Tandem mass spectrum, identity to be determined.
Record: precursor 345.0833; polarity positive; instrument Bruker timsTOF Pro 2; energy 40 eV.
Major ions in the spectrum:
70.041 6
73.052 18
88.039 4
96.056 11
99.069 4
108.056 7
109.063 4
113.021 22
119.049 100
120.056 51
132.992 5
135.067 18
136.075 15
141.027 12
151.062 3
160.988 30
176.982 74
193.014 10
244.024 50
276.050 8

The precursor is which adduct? [M+H]+
Formula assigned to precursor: C13H15F2N4O3S+
Lost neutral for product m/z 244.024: C3H7N3O
Molecular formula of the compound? C13H14F2N4O3S
Count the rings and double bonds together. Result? 8
Resolved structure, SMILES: COC1CC(c2ncn[nH]2)N(S(=O)(=O)c2cccc(F)c2F)C1
Putative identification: 5-[(2S,4R)-1-(2,3-difluorobenzenesulfonyl)-4-methoxypyrrolidin-2-yl]-1H-1,2,4-triazole
